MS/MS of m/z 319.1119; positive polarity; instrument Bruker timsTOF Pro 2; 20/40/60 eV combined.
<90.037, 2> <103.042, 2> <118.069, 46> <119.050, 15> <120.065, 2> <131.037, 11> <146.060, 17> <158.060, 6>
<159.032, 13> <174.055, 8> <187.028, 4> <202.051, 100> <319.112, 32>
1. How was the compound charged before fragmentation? [M+H]+
2. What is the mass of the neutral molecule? 318.1038
3. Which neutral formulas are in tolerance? C8H20ClFN6O2S (+1.6 ppm), C16H18N2O3S (+2.5 ppm), C13H17ClF2N4O (-4.0 ppm), C11H22ClF2N2O2P (-9.2 ppm), C10H23ClN2O5S (+9.4 ppm); 65 CHNOPSFCl formulas within 10 ppm
4. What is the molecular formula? C16H18N2O3S
5. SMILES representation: COc1ccc2c(O)c(C(=O)N3CCCSCC3)cnc2c1
